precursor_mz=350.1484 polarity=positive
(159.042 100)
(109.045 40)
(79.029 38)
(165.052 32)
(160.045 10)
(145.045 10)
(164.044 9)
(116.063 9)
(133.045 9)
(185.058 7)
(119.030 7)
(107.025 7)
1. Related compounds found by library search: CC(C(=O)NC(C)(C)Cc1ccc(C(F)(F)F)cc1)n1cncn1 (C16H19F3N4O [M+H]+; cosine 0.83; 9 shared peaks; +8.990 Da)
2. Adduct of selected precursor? [M+H]+
3. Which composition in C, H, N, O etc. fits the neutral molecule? C18H18F3N3O
4. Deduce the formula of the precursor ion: C18H19F3N3O+
5. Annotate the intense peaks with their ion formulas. 185.058 C10H8F3+; 165.052 C10H7F2+; 159.042 C8H6F3+; 109.045 C7H6F+; 107.025 C5H3N2O+; 79.029 C4H3N2+
6. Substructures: amide, benzene ring, trifluoromethyl
7. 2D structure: O=C(NCC1(c2cccc(C(F)(F)F)c2)CCCC1)c1cnccn1
8. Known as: N-({1-[3-(trifluoromethyl)phenyl]cyclopentyl}methyl)pyrazine-2-carboxamide
9. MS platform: Bruker timsTOF Pro 2
10. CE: 60 eV
11. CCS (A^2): 175.7
